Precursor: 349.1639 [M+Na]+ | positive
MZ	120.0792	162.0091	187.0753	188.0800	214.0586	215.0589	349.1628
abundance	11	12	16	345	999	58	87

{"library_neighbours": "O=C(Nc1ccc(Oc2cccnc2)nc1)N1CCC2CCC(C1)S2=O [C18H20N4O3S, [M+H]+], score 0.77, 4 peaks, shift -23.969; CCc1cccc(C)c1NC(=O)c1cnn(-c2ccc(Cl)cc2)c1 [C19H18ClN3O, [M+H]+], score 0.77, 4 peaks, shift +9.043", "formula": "C18H22N4O2", "precursor_ion": "C18H22N4NaO2+", "fragments": "214.0586 C9H9N3NaO2+; 188.0800 C8H11N3NaO+", "smiles": "CCc1ccccc1CNC(=O)Nc1cccc(C(=O)N(C)C)n1", "instrument": "Bruker timsTOF Pro 2", "collision_energy": "40 eV", "ccs": "187.0"}
